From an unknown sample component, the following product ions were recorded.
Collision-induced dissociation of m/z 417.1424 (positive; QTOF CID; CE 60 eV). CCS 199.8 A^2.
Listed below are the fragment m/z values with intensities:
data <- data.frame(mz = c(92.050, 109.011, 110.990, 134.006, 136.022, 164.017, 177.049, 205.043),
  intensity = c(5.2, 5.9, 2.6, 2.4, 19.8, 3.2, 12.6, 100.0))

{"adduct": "[M+H]+", "neutral_mass": "416.1341", "formula": "C20H24N4O2S2", "groups": "amide; tertiary amine; morpholine; thiophene; pyrimidine", "smiles": "Cc1nc(C)c2c(C)c(C(=O)NCC(c3cccs3)N3CCOCC3)sc2n1"}
